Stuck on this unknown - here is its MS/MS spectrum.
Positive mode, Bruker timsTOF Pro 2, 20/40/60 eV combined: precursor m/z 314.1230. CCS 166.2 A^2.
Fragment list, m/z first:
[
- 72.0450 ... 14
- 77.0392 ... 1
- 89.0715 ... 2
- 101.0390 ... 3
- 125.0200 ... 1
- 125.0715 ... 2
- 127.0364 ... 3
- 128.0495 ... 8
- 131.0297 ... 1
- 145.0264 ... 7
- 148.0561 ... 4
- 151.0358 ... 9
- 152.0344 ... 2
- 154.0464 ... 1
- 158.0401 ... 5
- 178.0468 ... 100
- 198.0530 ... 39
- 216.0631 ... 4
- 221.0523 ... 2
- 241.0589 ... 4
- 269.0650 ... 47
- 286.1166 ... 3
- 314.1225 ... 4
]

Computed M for [M+H]+: 314.1230 - 1.0073 = 313.1157
Taking C13H14F3N5O from the 36 candidates at 10 ppm (+2.2 ppm error, RDBE 8).
So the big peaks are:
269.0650 C11H8F3N4O+, loss of dimethylamine or ethylamine (C2H7N)
145.0264 C7H4F3+, loss of C6H11N5O
72.0450 C3H6NO+, loss of C10H9F3N4
Possible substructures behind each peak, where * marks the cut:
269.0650 *C(=O)NCc1cn(-c2ccccc2C(F)(F)F)nn1
145.0264 *c1ccccc1C(F)(F)F
72.0450 *C(=O)N(C)C
The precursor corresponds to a C13H14F3N5O species with structure CN(C)C(=O)NCc1cn(-c2ccccc2C(F)(F)F)nn1.
